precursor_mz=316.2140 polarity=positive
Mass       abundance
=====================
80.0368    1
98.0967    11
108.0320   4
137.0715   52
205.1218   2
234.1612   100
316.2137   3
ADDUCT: [M+H]+
FORMULA: C17H25N5O
PRECURSOR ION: C17H26N5O+
FRAGMENTS: 234.1612 C13H20N3O+, 137.0715 C7H9N2O+, 98.0967 C6H12N+
SMILES: n1[nH]c(C(=O)N2CCCCC2Cn2cc(C)cn2)cc1CCC
INSTRUMENT: Bruker timsTOF Pro 2
COLLISION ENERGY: 20/40/60 eV combined
CCS: 181.2
